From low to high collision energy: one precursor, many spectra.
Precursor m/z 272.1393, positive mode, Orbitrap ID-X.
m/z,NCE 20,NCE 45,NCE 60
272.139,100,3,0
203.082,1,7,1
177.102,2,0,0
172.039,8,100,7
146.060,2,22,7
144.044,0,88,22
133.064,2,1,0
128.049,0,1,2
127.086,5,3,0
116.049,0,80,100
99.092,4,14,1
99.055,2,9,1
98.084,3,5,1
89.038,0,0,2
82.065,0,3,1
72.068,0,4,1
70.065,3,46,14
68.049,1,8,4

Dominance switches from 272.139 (C15H18N3O2+) to 116.049 (C8H6N+) across the collision energy range.
adduct	[M+H]+
fragments	172.039 C10H6NO2+; 146.060 C9H8NO+; 144.044 C9H6NO+; 116.049 C8H6N+; 99.092 C5H11N2+; 70.065 C4H8N+
formula	C15H17N3O2
smiles	CN(C(=O)c1cc(=O)[nH]c2ccccc12)C1CCNC1
